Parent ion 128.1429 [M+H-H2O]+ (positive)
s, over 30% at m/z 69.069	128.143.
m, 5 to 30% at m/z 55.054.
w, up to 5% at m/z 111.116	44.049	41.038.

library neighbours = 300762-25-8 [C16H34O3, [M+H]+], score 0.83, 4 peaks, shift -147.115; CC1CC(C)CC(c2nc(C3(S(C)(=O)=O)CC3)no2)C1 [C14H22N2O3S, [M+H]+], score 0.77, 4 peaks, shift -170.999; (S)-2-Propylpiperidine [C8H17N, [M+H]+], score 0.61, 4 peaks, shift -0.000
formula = C8H19NO
class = Organooxygen compounds / Alcohols and polyols
smiles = CC(N)CCCC(C)(C)O
instrument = Orbitrap ID-X
collision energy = 20% (normalized)
